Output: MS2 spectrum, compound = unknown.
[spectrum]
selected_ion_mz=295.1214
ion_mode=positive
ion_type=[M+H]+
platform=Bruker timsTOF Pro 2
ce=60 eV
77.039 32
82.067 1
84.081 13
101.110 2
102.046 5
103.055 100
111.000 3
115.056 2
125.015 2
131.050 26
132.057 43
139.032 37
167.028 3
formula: C15H19ClN2O2
smiles: NCC1CCN(C(=O)C2COc3ccc(Cl)cc3C2)C1
name: 1-[1-(6-chloro-3,4-dihydro-2H-1-benzopyran-3-carbonyl)pyrrolidin-3-yl]methanamine
